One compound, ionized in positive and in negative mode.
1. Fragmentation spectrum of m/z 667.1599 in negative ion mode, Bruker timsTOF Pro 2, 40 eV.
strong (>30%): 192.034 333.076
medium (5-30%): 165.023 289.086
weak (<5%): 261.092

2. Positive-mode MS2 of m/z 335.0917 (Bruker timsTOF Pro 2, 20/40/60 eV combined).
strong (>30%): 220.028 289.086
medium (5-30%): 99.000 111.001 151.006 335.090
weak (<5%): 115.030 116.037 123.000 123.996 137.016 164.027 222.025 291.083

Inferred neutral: 334.0836 from 667.1599 as [2M-H]-; 334.0844 from 335.0917 as [M+H]+
formula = C15H15ClN4O3
fragments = from the [2M-H]- precursor, 333.076 C15H14ClN4O3-; 289.086 C14H14ClN4O-; 261.092 C13H14ClN4-; 192.034 C9H7ClN3-
smiles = Cc1nn(-c2cccc(Cl)c2)nc1C(=O)N1CCCC1C(=O)O
